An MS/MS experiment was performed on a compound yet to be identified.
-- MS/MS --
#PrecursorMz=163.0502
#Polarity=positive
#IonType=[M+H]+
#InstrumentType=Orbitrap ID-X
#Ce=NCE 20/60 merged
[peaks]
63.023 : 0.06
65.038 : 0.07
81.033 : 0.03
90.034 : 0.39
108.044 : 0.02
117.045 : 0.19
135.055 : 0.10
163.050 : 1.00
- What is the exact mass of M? 162.0429
- State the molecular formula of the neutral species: C8H6N2O2
- Substructures: carboxylic acid; pyridine; imidazole
- Deduced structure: O=C(O)c1cn2ccccc2n1
